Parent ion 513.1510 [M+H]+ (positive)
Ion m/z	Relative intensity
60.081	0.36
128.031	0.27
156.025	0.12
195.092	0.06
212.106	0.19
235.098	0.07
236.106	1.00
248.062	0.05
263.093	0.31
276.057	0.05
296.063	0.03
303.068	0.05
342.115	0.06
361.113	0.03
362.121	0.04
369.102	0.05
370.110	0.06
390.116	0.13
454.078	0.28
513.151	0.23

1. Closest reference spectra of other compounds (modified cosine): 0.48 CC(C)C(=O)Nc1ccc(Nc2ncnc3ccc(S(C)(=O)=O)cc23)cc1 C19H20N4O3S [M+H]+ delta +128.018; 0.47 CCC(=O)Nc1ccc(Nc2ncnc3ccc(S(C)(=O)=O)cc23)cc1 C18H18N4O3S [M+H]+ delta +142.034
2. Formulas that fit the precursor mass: C24H22F2N6O3S (-1.0 ppm), C13H27F3N8O6S2 (-1.9 ppm), C17H33ClF3N4O2PS2 (+2.7 ppm), C25H31F2O3PS2 (+3.3 ppm); 252 CHNOPSFCl formulas within 5 ppm
3. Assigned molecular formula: C24H22F2N6O3S
4. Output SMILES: CCN(C)S(=O)(=O)Nc1ccc(F)c(C(=O)c2c[nH]c3ncc(-c4cnc(C5CC5)nc4)cc23)c1F
5. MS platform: Orbitrap ID-X, MSn scans merged into one pseudo-MS2
6. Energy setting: merged NCE 15/20/40/60
